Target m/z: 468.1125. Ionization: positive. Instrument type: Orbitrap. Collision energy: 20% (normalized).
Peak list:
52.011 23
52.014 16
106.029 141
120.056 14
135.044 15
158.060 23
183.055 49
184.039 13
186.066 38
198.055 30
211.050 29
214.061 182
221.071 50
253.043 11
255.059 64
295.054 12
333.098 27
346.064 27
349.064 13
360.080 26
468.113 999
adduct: [M+H]+
precursor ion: C25H18N5O3S+
formula: C25H17N5O3S
name: N'-({5-[(4-oxo-3-phenyl-3,4-dihydro-2-quinazolinyl)sulfanyl]-2-furyl}methylene)isonicotinohydrazide
smiles: c1cccc2nc(Sc3ccc(C=NNC(=O)c4ccncc4)o3)n(-c3ccccc3)c(=O)c12
